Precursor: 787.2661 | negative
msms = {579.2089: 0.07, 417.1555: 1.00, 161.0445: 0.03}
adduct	[M+HCOO]-
formula	C34H46O18
precursor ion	C35H47O20-
name	Liriodendrin
smiles	COc1cc(C2OCC3C(c4cc(OC)c(OC5OC(CO)C(O)C(O)C5O)c(OC)c4)OCC23)cc(OC)c1OC1OC(CO)C(O)C(O)C1O
instrument	Orbitrap ID-X
collision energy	NCE 20
